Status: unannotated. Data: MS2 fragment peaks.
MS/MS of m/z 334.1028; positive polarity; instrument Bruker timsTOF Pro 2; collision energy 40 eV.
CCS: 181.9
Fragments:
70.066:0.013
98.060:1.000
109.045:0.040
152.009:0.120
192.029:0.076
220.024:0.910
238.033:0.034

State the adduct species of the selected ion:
[M+H]+
What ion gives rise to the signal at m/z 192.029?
C10H7FNS+
Any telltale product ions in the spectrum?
109.045 = fluorobenzyl
What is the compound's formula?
C16H16FN3O2S
Substructure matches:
amide; lactam; benzene ring; thiazole; aryl fluoride
Inferred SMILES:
c1(F)ccccc1Cc1nc(C(=O)NC2CC(=O)N(C)C2)cs1
